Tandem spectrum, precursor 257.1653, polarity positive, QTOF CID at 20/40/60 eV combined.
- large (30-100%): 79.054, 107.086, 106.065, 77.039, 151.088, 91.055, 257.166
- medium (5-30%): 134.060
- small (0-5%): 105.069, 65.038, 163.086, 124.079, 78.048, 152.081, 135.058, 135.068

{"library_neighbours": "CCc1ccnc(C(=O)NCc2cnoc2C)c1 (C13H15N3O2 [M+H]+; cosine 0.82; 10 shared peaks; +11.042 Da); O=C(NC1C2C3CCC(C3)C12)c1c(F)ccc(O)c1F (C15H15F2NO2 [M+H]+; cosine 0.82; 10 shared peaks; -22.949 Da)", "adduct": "[M+H-NH3]+", "formula": "C16H23N3O", "fragments": "107.086 C8H11+, 106.065 C7H8N+, 79.054 C6H7+", "groups": "amide, primary amine, pyridine", "smiles": "Cc1cnc(C(=O)NC2CCC3(CC2)CC3N)cc1C", "name": "N-{1-aminospiro[2.5]octan-6-yl}-4,5-dimethylpyridine-2-carboxamide"}
